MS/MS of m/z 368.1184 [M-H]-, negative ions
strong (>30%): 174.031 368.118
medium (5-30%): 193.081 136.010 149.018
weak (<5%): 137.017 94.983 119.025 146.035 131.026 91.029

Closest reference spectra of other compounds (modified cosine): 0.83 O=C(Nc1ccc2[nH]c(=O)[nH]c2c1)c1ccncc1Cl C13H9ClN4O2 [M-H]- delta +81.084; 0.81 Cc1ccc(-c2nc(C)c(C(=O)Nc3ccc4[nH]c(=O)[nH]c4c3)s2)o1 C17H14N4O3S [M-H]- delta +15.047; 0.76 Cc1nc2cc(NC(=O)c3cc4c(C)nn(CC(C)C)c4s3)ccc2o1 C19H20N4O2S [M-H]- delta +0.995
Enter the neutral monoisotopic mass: 369.1259
Neutral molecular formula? C18H19N5O2S
Unsaturation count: 12
Please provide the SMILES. Cc1nn(CC(C)C)c2sc(C(=O)Nc3ccc4[nH]c(=O)[nH]c4c3)cc12
Instrument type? Bruker timsTOF Pro 2
Energy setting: 20/40/60 eV combined
CCS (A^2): 219.8
